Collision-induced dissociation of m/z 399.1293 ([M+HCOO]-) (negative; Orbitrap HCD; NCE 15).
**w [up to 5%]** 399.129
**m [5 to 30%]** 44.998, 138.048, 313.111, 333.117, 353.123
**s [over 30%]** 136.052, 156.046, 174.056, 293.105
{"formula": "C16H17F3N4O2", "smiles": "O=C(NCc1nccn1CC(F)(F)F)NC1c2ccccc2CC1O"}
